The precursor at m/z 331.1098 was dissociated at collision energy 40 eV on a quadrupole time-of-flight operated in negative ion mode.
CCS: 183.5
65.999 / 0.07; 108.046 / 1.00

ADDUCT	[M-H]-
FORMULA	C17H17FN2O4
SMILES	CC(CC(=O)O)(NC(=O)c1cc(C2CC2)on1)c1cccc(F)c1
